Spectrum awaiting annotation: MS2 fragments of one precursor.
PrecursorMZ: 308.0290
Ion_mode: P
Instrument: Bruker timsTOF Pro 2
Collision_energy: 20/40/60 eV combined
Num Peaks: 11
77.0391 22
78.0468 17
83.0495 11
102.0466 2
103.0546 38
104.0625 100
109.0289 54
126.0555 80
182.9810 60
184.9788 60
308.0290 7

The [M+H]+ assignment implies a neutral mass of 308.0290 - 1.0073 = 307.0217 Da.
The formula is C14H14BrNO2 (+3.0 ppm, RDBE 8).
Annotated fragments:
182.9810 C8H8Br+, loss of C6H7NO2
126.0555 C6H8NO2+, loss of C8H7Br
109.0289 C6H5O2+, loss of C8H10BrN
104.0625 C8H8+, loss of C6H7BrNO2
103.0546 C8H7+, loss of C6H8BrNO2
83.0495 C5H7O+, loss of C9H8BrNO
78.0468 C6H6+, loss of C8H9BrNO2
77.0391 C6H5+, loss of C8H10BrNO2; phenyl
Substructures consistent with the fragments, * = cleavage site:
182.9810 *C(C)c1ccccc1Br
126.0555 *NC(=O)c1ccoc1C
109.0289 *C(=O)c1ccoc1C
104.0625 *c1ccccc1C(*)C
The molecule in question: N-[1-(2-bromophenyl)ethyl]-2-methylfuran-3-carboxamide (C14H14BrNO2), SMILES Cc1occc1C(=O)NC(C)c1ccccc1Br.
